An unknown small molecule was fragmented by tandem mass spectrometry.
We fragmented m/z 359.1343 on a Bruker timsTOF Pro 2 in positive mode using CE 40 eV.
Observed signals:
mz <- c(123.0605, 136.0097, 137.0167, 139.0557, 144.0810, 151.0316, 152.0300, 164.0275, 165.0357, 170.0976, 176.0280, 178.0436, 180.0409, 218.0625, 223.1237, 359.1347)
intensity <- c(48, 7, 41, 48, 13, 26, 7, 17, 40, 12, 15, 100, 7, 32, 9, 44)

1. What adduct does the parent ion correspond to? [M+H]+
2. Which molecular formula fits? C18H19FN4OS
3. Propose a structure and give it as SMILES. OCc1ccc(F)c(CN2CCN(c3ncnc4ccsc34)CC2)c1
